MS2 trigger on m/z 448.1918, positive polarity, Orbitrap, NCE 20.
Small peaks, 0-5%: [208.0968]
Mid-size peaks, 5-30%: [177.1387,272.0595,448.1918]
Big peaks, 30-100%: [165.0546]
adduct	[M+H]+
formula	C22H29N3O5S
fragments	272.0595 C11H14NO5S+; 177.1387 C11H17N2+; 165.0546 C9H9O3+
smiles	COc1cccc(OC)c1C(=O)NCCS(=O)(=O)N1CCN(Cc2ccccc2)CC1
